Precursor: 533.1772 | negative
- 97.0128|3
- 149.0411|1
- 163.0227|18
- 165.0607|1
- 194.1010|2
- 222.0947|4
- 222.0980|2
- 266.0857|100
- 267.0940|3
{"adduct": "[2M-H]-", "formula": "C13H17NO3S", "fragments": "266.0857 C13H16NO3S-, 222.0947 C12H16NOS-, 163.0227 C9H7OS-, 97.0128 C5H5S-", "smiles": "CCN(CC(=O)O)C(=O)C1CC1c1sccc1C", "instrument": "Bruker timsTOF Pro 2", "collision_energy": "20/40/60 eV combined", "ccs": "222.5"}
